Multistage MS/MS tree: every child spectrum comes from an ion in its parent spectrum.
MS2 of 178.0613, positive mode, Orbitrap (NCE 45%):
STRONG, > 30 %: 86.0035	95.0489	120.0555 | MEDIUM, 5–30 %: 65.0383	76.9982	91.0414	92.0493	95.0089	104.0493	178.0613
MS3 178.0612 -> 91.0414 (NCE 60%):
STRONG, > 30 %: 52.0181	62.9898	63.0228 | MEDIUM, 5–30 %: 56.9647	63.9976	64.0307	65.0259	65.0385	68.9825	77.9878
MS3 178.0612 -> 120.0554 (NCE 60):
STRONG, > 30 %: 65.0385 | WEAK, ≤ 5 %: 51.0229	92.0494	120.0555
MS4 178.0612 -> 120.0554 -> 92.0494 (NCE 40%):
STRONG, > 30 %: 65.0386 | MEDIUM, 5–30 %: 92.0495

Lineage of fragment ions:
C8H8N3O2+ -(C2H2O2)-> C6H6N3+ -(N2)-> C6H6N+
Anyone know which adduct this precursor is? [M+H]+
Molecular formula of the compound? C8H7N3O2
Please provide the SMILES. O=C(O)Cn1nnc2ccccc21
